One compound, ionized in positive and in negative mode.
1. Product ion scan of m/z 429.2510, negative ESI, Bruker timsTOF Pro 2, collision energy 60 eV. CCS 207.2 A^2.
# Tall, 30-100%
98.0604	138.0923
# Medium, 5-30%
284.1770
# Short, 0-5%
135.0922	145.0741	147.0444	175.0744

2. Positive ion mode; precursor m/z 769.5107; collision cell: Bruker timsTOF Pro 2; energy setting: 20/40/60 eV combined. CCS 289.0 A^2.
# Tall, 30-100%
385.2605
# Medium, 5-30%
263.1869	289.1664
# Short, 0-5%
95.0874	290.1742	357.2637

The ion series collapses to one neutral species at 384.2528 from 429.2510 as [M+HCOO]-, 384.2517 from 769.5107 as [2M+H]+.
Q: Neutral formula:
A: C22H32N4O2
Q: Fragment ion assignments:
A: from the [2M+H]+ precursor, 385.2605 C22H33N4O2+, 289.1664 C15H21N4O2+, 263.1869 C14H23N4O+
Q: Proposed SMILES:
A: Cn1cncc1C1CN(C(=O)C(C2CC2)C2CC2)CC1CNC(=O)C1(C)CC1
